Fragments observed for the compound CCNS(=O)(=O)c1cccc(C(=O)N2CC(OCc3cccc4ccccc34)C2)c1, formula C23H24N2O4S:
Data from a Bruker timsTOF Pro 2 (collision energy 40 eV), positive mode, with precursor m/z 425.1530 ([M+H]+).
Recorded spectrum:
115.055 57
141.070 999 C11H9+
167.087 42 C13H11+
168.997 31 C7H5O3S+
212.038 51 C9H10NO3S+
CCS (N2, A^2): 198.4
